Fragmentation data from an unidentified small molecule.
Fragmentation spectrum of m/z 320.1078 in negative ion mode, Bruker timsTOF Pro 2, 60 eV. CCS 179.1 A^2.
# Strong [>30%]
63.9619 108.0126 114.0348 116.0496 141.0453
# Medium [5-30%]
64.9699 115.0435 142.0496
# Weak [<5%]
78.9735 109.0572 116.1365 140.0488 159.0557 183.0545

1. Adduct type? [M-H]-
2. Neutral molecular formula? C15H19N3O3S
3. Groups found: amide, sulfonamide, benzene ring, indole, pyrrolidine
4. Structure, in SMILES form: CCNS(=O)(=O)C1CCN(C(=O)c2cccc3cc[nH]c23)C1
5. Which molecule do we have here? N-ethyl-1-(1H-indole-7-carbonyl)pyrrolidine-3-sulfonamide
